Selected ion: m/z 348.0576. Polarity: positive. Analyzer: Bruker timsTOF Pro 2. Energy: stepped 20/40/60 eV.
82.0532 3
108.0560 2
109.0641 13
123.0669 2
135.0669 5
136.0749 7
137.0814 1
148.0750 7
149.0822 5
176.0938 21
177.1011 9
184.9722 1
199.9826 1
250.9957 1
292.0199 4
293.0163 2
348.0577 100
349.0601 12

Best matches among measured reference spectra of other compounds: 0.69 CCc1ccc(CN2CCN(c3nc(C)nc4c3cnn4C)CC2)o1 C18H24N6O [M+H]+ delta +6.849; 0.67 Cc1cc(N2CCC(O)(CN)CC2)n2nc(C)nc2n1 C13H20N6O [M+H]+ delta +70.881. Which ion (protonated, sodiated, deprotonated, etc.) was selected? [M+H]+. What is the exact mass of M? 347.0494. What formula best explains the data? C13H14BrN7. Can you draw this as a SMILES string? Cc1cc(N(C)Cc2ncc(Br)cn2)n2nc(C)nc2n1.
